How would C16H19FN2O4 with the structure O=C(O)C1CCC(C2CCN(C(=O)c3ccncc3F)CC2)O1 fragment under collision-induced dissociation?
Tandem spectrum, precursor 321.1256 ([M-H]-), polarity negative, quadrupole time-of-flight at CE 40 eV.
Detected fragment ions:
72.9931 [13.0%], 95.0500 [3.9%], 96.0248 [100.0%], 119.0241 [3.5%], 119.0859 [2.2%], 122.0616 [3.3%], 133.0414 [4.1%], 144.0461 [4.2%], 178.0875 [2.8%], 181.0885 [3.1%], 197.0702 [2.9%], 219.0916 [3.3%], 224.0941 [6.5%], 303.1175 [2.1%], 321.1246 [33.4%]
